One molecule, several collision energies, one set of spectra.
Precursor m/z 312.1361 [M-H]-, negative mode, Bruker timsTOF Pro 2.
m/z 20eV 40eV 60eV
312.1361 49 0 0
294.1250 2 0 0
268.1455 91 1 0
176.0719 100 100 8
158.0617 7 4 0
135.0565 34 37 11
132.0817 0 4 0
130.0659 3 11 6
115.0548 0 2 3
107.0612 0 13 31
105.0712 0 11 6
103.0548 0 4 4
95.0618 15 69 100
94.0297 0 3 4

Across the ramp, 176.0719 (C10H10NO2-) is the base peak at the low end and 95.0618 (C5H7N2-) at the high end.
formula	C17H19N3O3
smiles	Cc1cc(C)n(CC(=O)N2Cc3ccccc3CC2C(=O)O)n1
name	2-[2-(3,5-dimethyl-1H-pyrazol-1-yl)acetyl]-1,2,3,4-tetrahydroisoquinoline-3-carboxylic acid
